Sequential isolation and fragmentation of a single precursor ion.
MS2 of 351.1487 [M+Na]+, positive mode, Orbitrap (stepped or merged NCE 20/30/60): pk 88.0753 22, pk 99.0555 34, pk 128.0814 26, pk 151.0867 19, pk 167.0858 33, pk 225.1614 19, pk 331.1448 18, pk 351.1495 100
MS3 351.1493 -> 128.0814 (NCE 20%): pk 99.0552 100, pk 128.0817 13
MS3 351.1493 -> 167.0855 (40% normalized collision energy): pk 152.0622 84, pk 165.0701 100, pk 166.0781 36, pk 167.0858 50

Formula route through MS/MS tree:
C19H21FN2NaO2+ -(C6H10FN2NaO2)-> C13H11+
Which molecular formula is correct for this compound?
C19H21FN2O2
Elucidated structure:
CC(NC(=O)C(c1ccccc1)c1ccccc1)C(=O)NCCF
